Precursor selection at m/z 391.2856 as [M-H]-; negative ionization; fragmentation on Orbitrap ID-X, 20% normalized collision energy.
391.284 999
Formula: C24H40O4
